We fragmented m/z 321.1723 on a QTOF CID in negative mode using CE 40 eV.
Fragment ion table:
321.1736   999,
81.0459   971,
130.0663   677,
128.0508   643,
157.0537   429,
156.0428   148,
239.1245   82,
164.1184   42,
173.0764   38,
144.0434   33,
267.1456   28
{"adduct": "[M-H]-", "formula": "C19H22N4O", "smiles": "Cc1cnn(CC2CCCN2C(=O)Cc2c[nH]c3ccccc23)c1"}
